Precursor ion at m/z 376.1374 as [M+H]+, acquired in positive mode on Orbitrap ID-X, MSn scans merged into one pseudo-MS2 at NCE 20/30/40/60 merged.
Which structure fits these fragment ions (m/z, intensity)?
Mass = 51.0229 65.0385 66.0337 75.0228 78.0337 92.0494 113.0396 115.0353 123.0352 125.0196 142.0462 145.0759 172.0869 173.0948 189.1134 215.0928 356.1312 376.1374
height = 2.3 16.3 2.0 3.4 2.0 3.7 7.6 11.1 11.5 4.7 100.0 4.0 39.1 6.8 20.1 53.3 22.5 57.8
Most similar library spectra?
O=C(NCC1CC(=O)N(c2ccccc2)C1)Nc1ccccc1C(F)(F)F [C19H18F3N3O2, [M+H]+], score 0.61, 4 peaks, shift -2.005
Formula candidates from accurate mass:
C16H21N7S2 (+0.4 ppm), C13H26ClNO9 (+1.4 ppm), C18H16F3N5O (-1.5 ppm), C14H23FN5O2PS (+1.9 ppm), C11H21F3N5O4P (+4.8 ppm); 47 CHNOPSFCl formulas within 5 ppm
Formula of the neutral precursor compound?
C18H16F3N5O
Q: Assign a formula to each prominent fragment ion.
356.1312 C18H16F2N5O+; 215.0928 C11H11N4O+; 189.1134 C10H13N4+; 173.0948 C10H11N3+; 172.0869 C10H10N3+; 142.0462 C7H6F2N+; 125.0196 C7H3F2+; 92.0494 C6H6N+
Inferred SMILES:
c1c(-c2cccnc2)nn(C)c1CNC(=O)Nc1ccc(C(F)(F)F)cc1
